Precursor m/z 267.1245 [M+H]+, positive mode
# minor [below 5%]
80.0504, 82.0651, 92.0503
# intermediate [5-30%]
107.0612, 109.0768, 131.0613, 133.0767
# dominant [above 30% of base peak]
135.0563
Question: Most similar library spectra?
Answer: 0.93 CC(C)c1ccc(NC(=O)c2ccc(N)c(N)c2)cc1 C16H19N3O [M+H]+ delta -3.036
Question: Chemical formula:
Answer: C15H14N4O
Question: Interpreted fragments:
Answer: 135.0563 C7H7N2O+, 133.0767 C8H9N2+, 131.0613 C8H7N2+, 109.0768 C6H9N2+, 107.0612 C6H7N2+
Question: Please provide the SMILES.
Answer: Cc1ncccc1NC(=O)Cc1c[nH]c2ncccc12
Question: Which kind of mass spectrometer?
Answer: Bruker timsTOF Pro 2
Question: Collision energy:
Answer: 40 eV
Question: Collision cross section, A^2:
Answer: 162.3
